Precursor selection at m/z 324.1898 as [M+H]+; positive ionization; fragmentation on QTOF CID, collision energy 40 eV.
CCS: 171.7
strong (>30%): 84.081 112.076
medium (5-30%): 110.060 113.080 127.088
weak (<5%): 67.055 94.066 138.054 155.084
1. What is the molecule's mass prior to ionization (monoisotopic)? 323.1821
2. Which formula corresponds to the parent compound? C14H24F3N3O2
3. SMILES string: CC(C)(C)CC(NC(=O)N1CCC(C(N)=O)CC1)C(F)(F)F
